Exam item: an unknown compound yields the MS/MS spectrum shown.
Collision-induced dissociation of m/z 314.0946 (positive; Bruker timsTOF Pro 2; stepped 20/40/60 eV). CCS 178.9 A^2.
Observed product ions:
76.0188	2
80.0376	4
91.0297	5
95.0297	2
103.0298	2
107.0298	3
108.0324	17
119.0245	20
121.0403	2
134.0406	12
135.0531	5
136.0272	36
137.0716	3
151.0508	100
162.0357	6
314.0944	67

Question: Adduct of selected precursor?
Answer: [M+H]+
Question: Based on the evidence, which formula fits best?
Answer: C16H12FN3O3
Question: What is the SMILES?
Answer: COc1ccc(NC(=O)c2cc(-c3cccc(F)c3)no2)cn1
